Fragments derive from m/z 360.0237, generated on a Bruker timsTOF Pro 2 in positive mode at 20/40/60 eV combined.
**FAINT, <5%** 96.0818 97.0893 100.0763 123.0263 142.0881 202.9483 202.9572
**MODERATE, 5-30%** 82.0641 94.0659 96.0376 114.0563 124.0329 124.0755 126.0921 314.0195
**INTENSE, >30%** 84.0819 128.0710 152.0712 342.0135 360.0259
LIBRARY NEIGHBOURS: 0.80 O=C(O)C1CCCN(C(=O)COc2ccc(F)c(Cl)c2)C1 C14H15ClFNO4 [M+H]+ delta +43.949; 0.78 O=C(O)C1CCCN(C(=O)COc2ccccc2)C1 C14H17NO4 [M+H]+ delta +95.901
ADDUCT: [M+H]+
FORMULA: C14H15BrFNO4
PRECURSOR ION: C14H16BrFNO4+
NEUTRAL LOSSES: H2O (water) to 342.0135; CH2O2 (formic acid (or H2O + CO)) to 314.0195
RDBE: 7
SMILES: O=C(O)C1CCCN(C(=O)COc2ccc(Br)cc2F)C1
